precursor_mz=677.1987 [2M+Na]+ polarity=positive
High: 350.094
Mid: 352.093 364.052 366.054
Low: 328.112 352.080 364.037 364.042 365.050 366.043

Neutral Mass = 327.1041
Formula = C17H17N3O2S
Rdbe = 11
Instrument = Bruker timsTOF Pro 2
Collision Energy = 40 eV
Ccs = 252.2
